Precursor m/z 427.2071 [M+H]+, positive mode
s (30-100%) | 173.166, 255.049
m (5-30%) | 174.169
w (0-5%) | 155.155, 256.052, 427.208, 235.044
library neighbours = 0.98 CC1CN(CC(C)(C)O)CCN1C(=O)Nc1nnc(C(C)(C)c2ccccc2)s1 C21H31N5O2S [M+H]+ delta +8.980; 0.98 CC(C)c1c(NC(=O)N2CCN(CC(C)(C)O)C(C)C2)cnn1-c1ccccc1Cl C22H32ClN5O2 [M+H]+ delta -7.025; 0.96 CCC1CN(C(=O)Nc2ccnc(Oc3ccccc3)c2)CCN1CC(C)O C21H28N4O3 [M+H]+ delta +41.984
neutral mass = 426.1991
formula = C19H25F3N6O2
smiles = CC1CN(CC(C)(C)O)CCN1C(=O)Nc1ccn(-c2ncccc2C(F)(F)F)n1
instrument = Bruker timsTOF Pro 2
collision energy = 20 eV
ccs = 195.1
